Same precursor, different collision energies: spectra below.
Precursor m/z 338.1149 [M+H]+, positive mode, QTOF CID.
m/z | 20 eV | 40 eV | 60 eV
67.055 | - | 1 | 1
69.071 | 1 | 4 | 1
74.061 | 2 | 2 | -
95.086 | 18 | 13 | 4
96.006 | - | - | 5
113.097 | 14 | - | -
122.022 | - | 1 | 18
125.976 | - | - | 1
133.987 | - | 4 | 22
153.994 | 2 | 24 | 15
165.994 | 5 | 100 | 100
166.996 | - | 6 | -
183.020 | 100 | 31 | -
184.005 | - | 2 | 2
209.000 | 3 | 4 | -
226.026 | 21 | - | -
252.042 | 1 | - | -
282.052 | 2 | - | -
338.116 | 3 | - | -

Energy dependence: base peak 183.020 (C5H6F3N2S+) at low CE -> 165.994 (C5H3F3NS+) at high CE.
Fragments: 226.026 C6H7F3N3OS+, 183.020 C5H6F3N2S+, 165.994 C5H3F3NS+, 153.994 C4H3F3NS+, 133.987 C4H2F2NS+, 113.097 C7H13O+, 95.086 C7H11+
Formula: C13H18F3N3O2S
Smiles: CC1(C)CC(NC(=O)NCc2nc(C(F)(F)F)cs2)CCO1
